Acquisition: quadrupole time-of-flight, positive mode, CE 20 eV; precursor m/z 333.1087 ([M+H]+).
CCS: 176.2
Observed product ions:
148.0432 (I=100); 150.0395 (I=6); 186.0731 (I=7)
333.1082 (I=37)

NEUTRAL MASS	332.1006
CANDIDATE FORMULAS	C9H22ClN4O5P (-0.6 ppm), C12H12F4N6O (+1.7 ppm), C14H18F2N2O3S (+2.4 ppm), C11H17ClF4N4O (-3.8 ppm), C20H16N2OS (+9.3 ppm); 81 CHNOPSFCl formulas within 10 ppm
FORMULA	C14H18F2N2O3S
FRAGMENTS	186.0731 C9H10F2NO+, 148.0432 C5H10NO2S+
SMILES	CN1CCS(=O)(=O)CC1CC(=O)NCc1cc(F)ccc1F
